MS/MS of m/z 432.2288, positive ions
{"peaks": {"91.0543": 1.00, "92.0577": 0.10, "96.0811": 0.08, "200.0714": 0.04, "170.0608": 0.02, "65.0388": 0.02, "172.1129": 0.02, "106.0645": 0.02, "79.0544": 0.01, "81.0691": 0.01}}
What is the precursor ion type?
[M+H]+
Candidate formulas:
C26H29N3O3 (+1.5 ppm), C21H29F4N3O2 (+4.5 ppm), C14H35FN7O3PS (-6.6 ppm), C18H36ClF2N3O2S (+7.1 ppm), C16H39ClN5O2PS (-8.2 ppm); 102 CHNOPSFCl formulas within 10 ppm
What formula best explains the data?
C26H29N3O3
Peak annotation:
200.0714 C12H10NO2+, 96.0811 C6H10N+, 91.0543 C7H7+
Motif-indicating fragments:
91.0543 = benzyl/tropylium
List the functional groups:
amide, tertiary amine, benzene ring, pyridine, piperidine
Name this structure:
N-(1-benzyl-2-methylpiperidin-4-yl)-2-[4-(pyridin-2-yloxy)phenoxy]acetamide
Compound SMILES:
CC1CC(NC(=O)COc2ccc(Oc3ccccn3)cc2)CCN1Cc1ccccc1
Instrument:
Bruker timsTOF Pro 2
Which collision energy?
60 eV
Collision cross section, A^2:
198.2
